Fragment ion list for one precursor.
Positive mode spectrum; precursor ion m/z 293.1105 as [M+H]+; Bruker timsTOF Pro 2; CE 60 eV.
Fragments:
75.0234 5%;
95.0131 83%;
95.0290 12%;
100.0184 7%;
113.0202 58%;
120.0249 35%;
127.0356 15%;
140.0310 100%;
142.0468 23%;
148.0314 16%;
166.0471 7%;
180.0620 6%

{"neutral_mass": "292.1023", "precursor_ion": "C15H15F2N2O2+", "fragments": "142.0468 C7H6F2N+, 140.0310 C7H4F2N+, 127.0356 C7H5F2+, 120.0249 C7H3FN+, 113.0202 C6H3F2+, 100.0184 C7H2N+, 95.0290 C6H4F+, 95.0131 C5H3O2+", "formula": "C15H14F2N2O2", "rdbe": "9", "groups": "amide; aniline nitrogen; benzene ring; pyrrolidine; furan; aryl fluoride", "smiles": "O=C(NC1CCN(c2ccc(F)cc2F)C1)c1ccco1", "name": "N-[1-(2,4-difluorophenyl)pyrrolidin-3-yl]furan-2-carboxamide"}
